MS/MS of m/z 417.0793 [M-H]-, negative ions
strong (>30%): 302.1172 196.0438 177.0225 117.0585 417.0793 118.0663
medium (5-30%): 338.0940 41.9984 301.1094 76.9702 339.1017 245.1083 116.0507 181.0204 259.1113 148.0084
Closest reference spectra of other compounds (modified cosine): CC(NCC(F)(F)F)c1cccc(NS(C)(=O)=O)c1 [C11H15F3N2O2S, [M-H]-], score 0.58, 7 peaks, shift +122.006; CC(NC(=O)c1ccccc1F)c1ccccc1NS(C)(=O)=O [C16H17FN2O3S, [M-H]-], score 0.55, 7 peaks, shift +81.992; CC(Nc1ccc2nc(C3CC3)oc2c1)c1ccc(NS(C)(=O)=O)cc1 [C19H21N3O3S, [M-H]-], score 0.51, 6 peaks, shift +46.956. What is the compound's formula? C19H19ClN4O3S. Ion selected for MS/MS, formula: C19H18ClN4O3S-. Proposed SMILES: CC(NC(=O)c1cn[nH]c1-c1ccc(Cl)cc1)c1cccc(NS(C)(=O)=O)c1. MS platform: Orbitrap ID-X, MSn scans merged into one pseudo-MS2. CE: merged NCE 20/40/45/60.
